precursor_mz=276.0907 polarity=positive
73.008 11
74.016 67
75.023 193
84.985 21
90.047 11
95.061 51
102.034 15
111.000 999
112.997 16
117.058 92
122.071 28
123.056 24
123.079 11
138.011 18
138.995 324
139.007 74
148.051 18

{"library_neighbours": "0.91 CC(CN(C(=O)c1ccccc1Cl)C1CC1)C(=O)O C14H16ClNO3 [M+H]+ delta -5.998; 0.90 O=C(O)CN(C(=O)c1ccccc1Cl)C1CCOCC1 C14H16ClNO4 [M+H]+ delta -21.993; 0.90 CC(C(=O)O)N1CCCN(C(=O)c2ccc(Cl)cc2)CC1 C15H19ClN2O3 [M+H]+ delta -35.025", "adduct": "[M+H]+", "formula": "C14H14ClN3O", "fragments": "138.995 C7H4ClO+; 111.000 C6H4Cl+; 75.023 C6H3+; 74.016 C6H2+", "groups": "amide; benzene ring; pyrimidine; aryl chloride", "smiles": "O=C(Nc1cnc(C(C)C)nc1)c1ccccc1Cl", "instrument": "Bruker timsTOF Pro 2", "collision_energy": "60 eV"}
